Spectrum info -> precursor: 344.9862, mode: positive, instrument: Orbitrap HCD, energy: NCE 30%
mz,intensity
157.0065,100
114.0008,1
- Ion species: [M+H]+
- Suggest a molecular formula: C13H10Cl2N2O3S
- Annotation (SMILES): O=C(CSCc1cc(=O)[nH]c(=O)[nH]1)c1ccc(Cl)cc1Cl
